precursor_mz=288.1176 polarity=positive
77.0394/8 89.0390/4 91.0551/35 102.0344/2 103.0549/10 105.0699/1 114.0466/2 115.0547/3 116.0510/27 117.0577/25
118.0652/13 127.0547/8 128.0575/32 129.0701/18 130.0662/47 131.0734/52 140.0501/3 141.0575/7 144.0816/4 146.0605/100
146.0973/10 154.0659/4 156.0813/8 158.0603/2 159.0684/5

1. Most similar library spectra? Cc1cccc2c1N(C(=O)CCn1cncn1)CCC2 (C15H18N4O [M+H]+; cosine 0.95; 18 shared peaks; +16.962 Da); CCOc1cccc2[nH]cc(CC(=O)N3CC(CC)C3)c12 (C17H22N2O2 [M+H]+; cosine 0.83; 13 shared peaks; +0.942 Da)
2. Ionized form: [M+H]+
3. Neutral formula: C15H17N3OS
4. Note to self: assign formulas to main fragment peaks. 146.0605 C9H8NO+; 131.0734 C9H9N+; 130.0662 C9H8N+; 116.0510 C8H6N+; 91.0551 C7H7+
5. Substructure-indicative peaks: 91.0551 = benzyl/tropylium
6. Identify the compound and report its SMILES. CCc1nnsc1C(=O)N1CCCc2cc(C)ccc21
7. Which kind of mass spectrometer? Bruker timsTOF Pro 2
8. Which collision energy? 60 eV
